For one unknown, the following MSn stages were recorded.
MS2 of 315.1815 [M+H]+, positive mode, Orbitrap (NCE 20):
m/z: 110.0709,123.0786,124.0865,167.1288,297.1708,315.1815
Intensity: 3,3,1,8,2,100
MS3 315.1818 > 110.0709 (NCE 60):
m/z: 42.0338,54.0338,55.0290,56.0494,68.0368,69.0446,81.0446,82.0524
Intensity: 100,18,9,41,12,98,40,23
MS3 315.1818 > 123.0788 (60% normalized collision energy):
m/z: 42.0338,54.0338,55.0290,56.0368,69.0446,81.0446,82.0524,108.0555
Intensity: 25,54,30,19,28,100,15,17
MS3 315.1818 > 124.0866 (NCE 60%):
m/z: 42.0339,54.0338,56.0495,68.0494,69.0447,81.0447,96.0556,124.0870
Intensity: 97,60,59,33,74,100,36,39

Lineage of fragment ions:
C17H23N4O2+ -(C12H15NO2)-> C5H8N3+
C17H23N4O2+ -(C11H14NO2)-> C6H9N3+
C17H23N4O2+ -(C11H13NO2)-> C6H10N3+
formula	C17H22N4O2
smiles	Cc1ccc(OCC(=O)N2CCN(c3nccn3C)CC2)cc1
